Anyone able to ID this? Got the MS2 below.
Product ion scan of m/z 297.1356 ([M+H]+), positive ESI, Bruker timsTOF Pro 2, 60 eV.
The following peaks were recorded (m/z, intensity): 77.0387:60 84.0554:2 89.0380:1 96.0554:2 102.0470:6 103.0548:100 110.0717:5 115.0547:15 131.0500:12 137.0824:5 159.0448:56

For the [M+H]+ case the neutral comes to 297.1356 - 1.0073 = 296.1283 Da.
formula_candidates=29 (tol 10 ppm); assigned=C16H16N4O2; error=+3.4 ppm; rdbe=11
Top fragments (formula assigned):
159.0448 C10H7O2+, loss of C6H10N4
131.0500 C9H7O+, loss of C7H10N4O
115.0547 C9H7+, loss of C7H10N4O2
110.0717 C5H8N3+, loss of C11H9NO2
103.0548 C8H7+, loss of C8H10N4O2
102.0470 C8H6+, loss of C8H11N4O2
77.0387 C6H5+, loss of C10H12N4O2; phenyl
Interpreted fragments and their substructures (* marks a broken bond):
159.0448 *C(=O)c1oc2ccccc2c1C
131.0500 *c1oc2ccccc2c1C
In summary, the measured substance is Cc1c(C(=O)N2CCn3c(C)nnc3C2)oc2ccccc12, of composition C16H16N4O2.
